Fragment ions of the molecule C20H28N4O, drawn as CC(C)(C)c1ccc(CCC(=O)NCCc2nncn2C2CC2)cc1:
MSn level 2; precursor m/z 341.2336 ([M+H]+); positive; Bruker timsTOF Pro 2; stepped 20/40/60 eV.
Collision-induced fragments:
84.056	3	C3H6N3+
111.067	3	C4H7N4+
124.088	21	C6H10N3+
132.094	2	C10H12+
133.066	2	C9H9O+
136.088	38	C7H10N3+
147.118	4	C11H15+
153.114	80	C7H13N4+
323.223	5	C20H27N4+
341.234	100	C20H29N4O+
